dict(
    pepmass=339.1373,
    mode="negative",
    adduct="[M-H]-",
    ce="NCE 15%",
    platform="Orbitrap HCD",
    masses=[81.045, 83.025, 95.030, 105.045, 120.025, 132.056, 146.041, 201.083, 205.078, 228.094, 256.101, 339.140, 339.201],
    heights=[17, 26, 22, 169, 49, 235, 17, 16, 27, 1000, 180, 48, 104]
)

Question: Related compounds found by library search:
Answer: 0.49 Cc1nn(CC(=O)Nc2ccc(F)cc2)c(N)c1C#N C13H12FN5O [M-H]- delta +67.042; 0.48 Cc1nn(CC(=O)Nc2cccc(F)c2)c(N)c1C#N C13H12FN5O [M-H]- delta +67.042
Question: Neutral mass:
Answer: 340.1448
Question: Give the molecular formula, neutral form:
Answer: C17H17FN6O
Question: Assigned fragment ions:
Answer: 256.101 C13H11FN5-; 120.025 C7H3FN-
Question: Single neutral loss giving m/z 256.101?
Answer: C4H5NO
Question: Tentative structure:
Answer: Cn1cc(-c2cn(C(C(=O)NC3CC3)c3ccc(F)cc3)nn2)cn1
